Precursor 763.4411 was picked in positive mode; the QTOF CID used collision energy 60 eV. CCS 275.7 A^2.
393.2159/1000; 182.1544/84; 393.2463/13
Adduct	[2M+Na]+
Formula	C22H30N2O3
Rdbe	9
Smiles	Cc1ccc(C(=O)N2CCCC(C(=O)N3CCC(C4CCOC4)C3)C2)cc1
